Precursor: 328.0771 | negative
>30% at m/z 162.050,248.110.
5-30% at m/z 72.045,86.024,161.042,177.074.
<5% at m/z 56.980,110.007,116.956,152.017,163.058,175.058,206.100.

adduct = [M-H]-
neutral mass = 329.0852
formula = C15H20ClNO3S
name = (acetyl{[1-(5-chloro-2-thienyl)cyclohexyl]methyl}amino)acetic acid
smiles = C1CCCCC1(CN(CC(=O)O)C(C)=O)c1ccc(Cl)s1
instrument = Orbitrap ID-X
collision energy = NCE 60%
